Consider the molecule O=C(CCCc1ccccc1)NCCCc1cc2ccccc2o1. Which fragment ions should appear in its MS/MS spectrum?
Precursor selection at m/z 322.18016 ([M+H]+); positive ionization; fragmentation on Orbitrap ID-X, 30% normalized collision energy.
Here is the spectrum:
91.05377:0.04 (C7H7+)
129.06935:0.04 (C10H9+)
147.07989:0.28 (C10H11O+)
159.07986:0.17 (C11H11O+)
176.10641:1.00 (C11H14NO+)
